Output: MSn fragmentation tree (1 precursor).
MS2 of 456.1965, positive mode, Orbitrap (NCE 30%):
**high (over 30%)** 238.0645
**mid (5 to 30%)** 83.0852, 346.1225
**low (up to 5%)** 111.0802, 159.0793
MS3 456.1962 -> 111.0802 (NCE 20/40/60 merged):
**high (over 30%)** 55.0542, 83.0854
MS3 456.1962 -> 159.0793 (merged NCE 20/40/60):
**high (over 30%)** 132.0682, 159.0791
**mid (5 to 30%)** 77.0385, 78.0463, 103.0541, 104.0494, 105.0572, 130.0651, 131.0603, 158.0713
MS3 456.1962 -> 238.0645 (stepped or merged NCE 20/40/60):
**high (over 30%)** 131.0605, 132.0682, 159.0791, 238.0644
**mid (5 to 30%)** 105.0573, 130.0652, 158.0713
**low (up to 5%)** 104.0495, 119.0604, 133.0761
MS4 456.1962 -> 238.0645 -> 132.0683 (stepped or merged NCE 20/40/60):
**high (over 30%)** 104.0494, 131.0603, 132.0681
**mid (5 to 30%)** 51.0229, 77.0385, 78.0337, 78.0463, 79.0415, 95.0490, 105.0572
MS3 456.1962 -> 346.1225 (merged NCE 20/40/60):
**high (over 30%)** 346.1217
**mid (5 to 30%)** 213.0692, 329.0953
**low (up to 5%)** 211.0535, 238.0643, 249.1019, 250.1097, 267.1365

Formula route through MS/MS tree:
C24H30N3O4S+ -(C17H19N3O3S)-> C7H11O+
C24H30N3O4S+ -(C14H18O2)-> C10H12N3O2S+ -(C2H4NO2S)-> C8H8N2+
C24H30N3O4S+ -(C7H10O)-> C17H20N3O3S+
adduct: [M+H]+
formula: C24H29N3O4S
smiles: COc1ccc(C2CC(c3cccc(NS(C)(=O)=O)c3)=NN2C(=O)C2CCCCC2)cc1
